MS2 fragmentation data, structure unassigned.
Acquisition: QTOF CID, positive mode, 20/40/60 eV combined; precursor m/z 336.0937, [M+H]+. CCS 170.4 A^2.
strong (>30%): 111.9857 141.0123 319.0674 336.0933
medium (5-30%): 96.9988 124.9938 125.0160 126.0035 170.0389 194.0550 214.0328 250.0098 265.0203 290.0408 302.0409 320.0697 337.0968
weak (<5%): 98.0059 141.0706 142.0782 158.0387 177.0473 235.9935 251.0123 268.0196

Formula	C16H18ClN3OS
Smiles	NCc1nc(C(=O)N2CCCC2Cc2ccccc2Cl)cs1
Name	1-(4-{2-[(2-chlorophenyl)methyl]pyrrolidine-1-carbonyl}-1,3-thiazol-2-yl)methanamine
